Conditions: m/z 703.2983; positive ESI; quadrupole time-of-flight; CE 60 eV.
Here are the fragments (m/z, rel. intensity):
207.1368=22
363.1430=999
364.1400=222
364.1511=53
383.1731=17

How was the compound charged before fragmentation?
[2M+Na]+
Computed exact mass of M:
340.1535
What's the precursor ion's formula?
C36H40N8NaO6+
Peak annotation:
363.1430 C18H20N4NaO3+
Give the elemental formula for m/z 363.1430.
C18H20N4NaO3+
Molecular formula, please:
C18H20N4O3
Number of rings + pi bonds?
11
Contained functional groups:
amide; benzene ring; piperidine
Output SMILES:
O=C(c1cccc2c1OCCO2)N1CCC(Nc2cccnn2)CC1
